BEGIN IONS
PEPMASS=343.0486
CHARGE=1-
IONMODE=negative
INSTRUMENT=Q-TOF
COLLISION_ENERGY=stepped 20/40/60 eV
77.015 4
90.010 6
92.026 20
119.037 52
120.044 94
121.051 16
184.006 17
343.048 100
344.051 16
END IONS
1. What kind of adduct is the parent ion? [M-H]-
2. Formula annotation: C13H11F3N4O2S
3. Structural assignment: N#Cc1cnn(C)c1NS(=O)(=O)Cc1ccccc1C(F)(F)F
